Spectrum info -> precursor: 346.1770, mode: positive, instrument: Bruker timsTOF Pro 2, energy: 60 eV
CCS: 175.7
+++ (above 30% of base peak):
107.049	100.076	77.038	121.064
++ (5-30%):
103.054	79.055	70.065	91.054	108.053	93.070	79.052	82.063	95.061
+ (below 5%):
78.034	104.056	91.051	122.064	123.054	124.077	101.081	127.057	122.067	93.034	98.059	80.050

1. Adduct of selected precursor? [M+H]+
2. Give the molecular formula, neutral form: C18H23N3O4
3. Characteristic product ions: 91.054 = benzyl/tropylium, 77.038 = phenyl
4. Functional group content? amide, phenol, benzene ring
5. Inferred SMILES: CCc1noc(C2(NC(=O)CCc3ccccc3O)CCOCC2)n1
